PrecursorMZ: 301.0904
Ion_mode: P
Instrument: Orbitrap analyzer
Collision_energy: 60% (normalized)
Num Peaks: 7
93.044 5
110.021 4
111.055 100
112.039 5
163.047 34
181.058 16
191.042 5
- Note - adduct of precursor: [M+H]+
- What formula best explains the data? C12H11F3N4O2
- Formula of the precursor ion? C12H12F3N4O2+
- Annotation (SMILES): O=C(Cc1ccn(CC(F)(F)F)n1)Nc1ncccc1O
